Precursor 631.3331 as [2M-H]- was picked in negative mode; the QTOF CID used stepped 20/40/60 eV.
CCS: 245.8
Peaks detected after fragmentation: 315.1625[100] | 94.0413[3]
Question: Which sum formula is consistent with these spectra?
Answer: C17H21FN4O
Question: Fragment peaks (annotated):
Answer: 315.1625 C17H20FN4O-; 94.0413 C4H4N3-
Question: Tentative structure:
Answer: CC(NC(=O)C1(c2ccc(F)cc2)CCCCC1)c1nc[nH]n1
